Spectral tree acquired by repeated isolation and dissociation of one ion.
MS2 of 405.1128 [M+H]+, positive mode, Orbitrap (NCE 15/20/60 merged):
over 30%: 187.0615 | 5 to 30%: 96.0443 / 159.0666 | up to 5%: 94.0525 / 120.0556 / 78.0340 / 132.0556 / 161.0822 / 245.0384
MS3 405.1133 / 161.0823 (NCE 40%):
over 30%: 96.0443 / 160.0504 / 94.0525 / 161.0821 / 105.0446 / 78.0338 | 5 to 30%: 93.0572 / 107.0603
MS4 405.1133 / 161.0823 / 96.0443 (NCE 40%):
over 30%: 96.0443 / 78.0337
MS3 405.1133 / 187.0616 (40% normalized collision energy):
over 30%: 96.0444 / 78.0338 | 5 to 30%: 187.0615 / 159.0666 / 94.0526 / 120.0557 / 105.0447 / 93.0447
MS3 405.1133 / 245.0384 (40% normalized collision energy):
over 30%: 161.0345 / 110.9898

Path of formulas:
C20H17N6O2S+, minus C12H8N2O2S gives C8H9N4+
C20H17N6O2S+, minus C11H10N2OS gives C9H7N4O+
Question: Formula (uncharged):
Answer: C20H16N6O2S
Question: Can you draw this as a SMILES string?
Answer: c1(C(=O)Nc2cccc(NC(=O)c3cccs3)c2)cnn(-c2ccccn2)c1N
